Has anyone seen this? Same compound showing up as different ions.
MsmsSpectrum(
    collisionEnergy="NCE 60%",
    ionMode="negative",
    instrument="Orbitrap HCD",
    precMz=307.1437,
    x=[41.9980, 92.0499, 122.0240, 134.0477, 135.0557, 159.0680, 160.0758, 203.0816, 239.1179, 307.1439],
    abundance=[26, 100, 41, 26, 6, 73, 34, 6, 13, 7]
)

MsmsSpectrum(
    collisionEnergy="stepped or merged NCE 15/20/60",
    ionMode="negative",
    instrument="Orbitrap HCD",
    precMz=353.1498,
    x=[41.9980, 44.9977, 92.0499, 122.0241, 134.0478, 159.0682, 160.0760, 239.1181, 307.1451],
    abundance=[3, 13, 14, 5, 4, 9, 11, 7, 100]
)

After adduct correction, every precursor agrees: 308.1510 from 307.1437 as [M-H]-; 308.1516 from 353.1498 as [M+HCOO]-.
1. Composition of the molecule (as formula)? C19H20N2O2
2. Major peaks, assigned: from the [M-H]- precursor, 160.0758 C10H10NO-, 159.0680 C10H9NO-, 134.0477 C7H6N2O-, 92.0499 C6H6N-, 41.9980 CNO-
3. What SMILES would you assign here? CC(NC(=O)c1ccc(NC(=O)C2CC2)cc1)c1ccccc1
4. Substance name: 4-[(cyclopropylcarbonyl)amino]-N-(1-phenylethyl)benzamide
